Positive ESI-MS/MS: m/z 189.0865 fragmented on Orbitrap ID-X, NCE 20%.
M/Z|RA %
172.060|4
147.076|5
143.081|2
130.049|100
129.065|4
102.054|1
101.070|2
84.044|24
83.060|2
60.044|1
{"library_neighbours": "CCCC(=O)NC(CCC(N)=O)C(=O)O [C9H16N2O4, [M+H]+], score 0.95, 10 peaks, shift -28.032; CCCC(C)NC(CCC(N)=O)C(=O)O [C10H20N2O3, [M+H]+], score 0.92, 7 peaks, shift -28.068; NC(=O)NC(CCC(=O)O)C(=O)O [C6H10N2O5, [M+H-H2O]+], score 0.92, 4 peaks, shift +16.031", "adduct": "[M+H]+", "formula": "C7H12N2O4", "fragments": "172.060 C7H10NO4+, 147.076 C5H11N2O3+, 130.049 C5H8NO3+, 129.065 C5H9N2O2+, 84.044 C4H6NO+", "class": "Amino acids, peptides, and analogues", "np_class": "Amino acids and Peptides; Small peptides; Dipeptides", "name": "N-Acetyl-L-glutamine", "smiles": "CC(=O)NC(CCC(N)=O)C(=O)O"}
